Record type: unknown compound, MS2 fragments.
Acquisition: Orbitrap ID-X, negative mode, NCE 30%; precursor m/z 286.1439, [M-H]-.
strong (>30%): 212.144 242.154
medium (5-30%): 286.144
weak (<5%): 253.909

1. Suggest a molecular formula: C17H21NO3
2. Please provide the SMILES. OC(=O)CC1(CC)OCCc2c1[nH]c1c(CC)cccc21
3. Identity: etodolac
